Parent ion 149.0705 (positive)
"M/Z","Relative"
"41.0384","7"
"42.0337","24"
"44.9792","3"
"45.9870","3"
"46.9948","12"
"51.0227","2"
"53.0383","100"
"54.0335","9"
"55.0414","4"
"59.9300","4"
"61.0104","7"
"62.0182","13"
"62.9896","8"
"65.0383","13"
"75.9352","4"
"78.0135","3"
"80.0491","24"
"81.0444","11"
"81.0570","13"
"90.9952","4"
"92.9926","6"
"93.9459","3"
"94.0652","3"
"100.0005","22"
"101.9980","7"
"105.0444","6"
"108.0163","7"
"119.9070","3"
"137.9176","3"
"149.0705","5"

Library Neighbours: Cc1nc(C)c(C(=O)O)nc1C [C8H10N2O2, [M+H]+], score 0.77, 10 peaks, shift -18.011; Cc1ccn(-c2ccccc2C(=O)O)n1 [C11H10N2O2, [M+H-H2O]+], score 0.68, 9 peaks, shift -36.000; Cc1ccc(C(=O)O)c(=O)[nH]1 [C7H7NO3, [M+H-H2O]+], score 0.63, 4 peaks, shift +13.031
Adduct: [M+H-H2O]+
Candidate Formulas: C8H10N2O2 (-2.6 ppm)
Formula: C8H10N2O2
Fragments: 105.0444 C6H5N2+; 81.0444 C4H5N2+; 41.0384 C3H5+
Smiles: Cn1nc(C(=O)O)cc1C1CC1
Name: 5-cyclopropyl-1-methyl-1h-pyrazole-3-carboxylic acid
Instrument: Orbitrap ID-X
Collision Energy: NCE 45
